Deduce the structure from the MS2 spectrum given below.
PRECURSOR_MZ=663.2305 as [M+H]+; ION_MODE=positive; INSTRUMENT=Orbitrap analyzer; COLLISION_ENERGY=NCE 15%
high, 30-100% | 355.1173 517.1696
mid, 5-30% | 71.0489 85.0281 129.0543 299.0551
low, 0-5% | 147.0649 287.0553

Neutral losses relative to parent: C6H10O4 (an anhydro-deoxyhexose) to 517.1696. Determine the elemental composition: C32H38O15. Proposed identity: Epimedoside A. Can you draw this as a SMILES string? CC(C)=CCc1c(OC2OC(CO)C(O)C(O)C2O)cc(O)c2c(=O)c(OC3OC(C)C(O)C(O)C3O)c(-c3ccc(O)cc3)oc12. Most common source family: Berberidaceae.
